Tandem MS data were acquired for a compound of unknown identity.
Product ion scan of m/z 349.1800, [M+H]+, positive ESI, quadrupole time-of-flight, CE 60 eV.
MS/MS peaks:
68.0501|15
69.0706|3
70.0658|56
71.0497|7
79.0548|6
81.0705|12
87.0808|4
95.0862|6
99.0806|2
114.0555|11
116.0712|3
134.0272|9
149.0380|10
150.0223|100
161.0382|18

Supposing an [M+H]+ ion, M works out to 349.1800 - 1.0073 = 348.1727 Da.
There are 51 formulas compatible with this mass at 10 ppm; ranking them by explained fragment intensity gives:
C15H28N2O5S +2.4 ppm, 100%
C15H26ClFN4O2 -0.3 ppm, 97%
C21H21FN4 -6.6 ppm, 95%
The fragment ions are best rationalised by C15H28N2O5S (delta +2.4 ppm, RDBE 3).
Can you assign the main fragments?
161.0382 C5H9N2O2S+, loss of C10H20O3
150.0223 C4H8NO3S+, loss of C11H21NO2
149.0380 C4H9N2O2S+, loss of C11H20O3
114.0555 C5H8NO2+, loss of C10H21NO3S
81.0705 C6H9+, loss of C9H20N2O5S
70.0658 C4H8N+, loss of C11H21NO5S; pyrrolinium (proline/pyrrolidine immonium)
68.0501 C4H6N+, loss of C11H23NO5S
Substructure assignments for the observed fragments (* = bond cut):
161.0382 *CNS(=O)(=O)N1CCCC1*
149.0380 *NS(=O)(=O)N1CCCC1*
114.0555 *N1CCCC1C(=O)O
70.0658 *C1CCCN1*
The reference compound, CC(C)(C)C1OCCCC1CNS(=O)(=O)N1CCCC1C(=O)O, has the formula C15H28N2O5S.
